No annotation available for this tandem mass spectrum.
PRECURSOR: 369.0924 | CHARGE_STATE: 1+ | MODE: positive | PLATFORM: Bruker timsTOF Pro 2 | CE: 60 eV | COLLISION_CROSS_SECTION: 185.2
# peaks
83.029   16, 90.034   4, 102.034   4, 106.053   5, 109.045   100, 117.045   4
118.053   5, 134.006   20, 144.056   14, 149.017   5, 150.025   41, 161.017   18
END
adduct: [M+H]+
neutral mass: 368.0856
precursor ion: C17H14FN6OS+
fragments: 109.045 C7H6F+, 102.034 C7H4N+
diagnostic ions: 109.045 = fluorobenzyl
formula: C17H13FN6OS
rdbe: 14
groups: amide; thioether; benzene ring; pyrimidine; aryl fluoride
smiles: O=C(CSc1nc2ccccc2c2nnnn12)NCc1ccccc1F
